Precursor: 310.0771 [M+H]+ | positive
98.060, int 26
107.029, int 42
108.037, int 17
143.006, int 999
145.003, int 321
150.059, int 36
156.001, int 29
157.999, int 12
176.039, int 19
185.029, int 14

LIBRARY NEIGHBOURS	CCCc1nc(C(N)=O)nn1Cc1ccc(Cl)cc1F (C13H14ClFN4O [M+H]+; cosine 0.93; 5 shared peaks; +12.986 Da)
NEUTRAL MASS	309.0680
FORMULA	C14H13ClFN3O2
FRAGMENTS	150.059 C8H7FN2+; 143.006 C7H5ClF+; 107.029 C7H4F+
RDBE	9
SMILES	CC1(c2nc(Cc3ccc(F)cc3Cl)no2)CCNC1=O
INSTRUMENT	Bruker timsTOF Pro 2
COLLISION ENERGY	40 eV
CCS	164.0
